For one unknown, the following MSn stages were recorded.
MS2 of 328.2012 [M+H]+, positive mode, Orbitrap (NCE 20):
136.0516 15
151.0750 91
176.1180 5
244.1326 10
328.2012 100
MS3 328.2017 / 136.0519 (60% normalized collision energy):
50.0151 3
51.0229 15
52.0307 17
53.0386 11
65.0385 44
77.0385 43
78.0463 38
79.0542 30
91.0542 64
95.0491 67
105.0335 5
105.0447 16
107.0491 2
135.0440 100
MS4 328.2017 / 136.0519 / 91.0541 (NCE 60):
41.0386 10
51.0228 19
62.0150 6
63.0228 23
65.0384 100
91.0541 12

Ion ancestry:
C19H26N3O2+, minus C11H18N3 gives C8H8O2+, minus CHO2 gives C7H7+
1. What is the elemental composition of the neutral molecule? C19H25N3O2
2. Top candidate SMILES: COc1cccc(CN2CCN(Cc3cccnc3)CC2)c1OC
3. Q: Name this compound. 1-(2,3-dimethoxybenzyl)-4-(pyridin-3-ylmethyl)piperazine
